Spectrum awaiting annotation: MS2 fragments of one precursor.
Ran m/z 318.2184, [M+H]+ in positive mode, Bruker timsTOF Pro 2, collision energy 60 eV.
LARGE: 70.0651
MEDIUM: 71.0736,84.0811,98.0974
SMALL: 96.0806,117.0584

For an [M+H]+ ion, the uncharged species has mass 318.2184 - 1.0073 = 317.2111 Da.
formula_candidates=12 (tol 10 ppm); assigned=C18H27N3O2; error=+2.5 ppm; rdbe=7
Fragment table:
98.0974 C6H12N+, loss of C12H16N2O2
84.0811 C5H10N+, loss of C13H18N2O2
71.0736 C4H9N+, loss of C14H19N2O2
70.0651 C4H8N+, loss of C14H20N2O2; pyrrolinium (proline/pyrrolidine immonium)
Candidate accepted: Cc1cc(NC(=O)C2CCCN2)ccc1OCCN1CCCC1, C18H27N3O2.
